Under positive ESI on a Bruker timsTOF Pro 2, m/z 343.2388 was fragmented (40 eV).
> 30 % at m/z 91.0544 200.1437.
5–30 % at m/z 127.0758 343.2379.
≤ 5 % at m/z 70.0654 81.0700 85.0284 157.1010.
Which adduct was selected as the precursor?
[M+H]+
What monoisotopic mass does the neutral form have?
342.2307
Major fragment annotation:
200.1437 C14H18N+; 127.0758 C7H11O2+; 91.0544 C7H7+
Best-fit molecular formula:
C21H30N2O2
How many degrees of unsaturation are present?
8
Candidate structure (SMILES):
O=C(CCC1CCCO1)NC1CC2CCC(C1)N2Cc1ccccc1
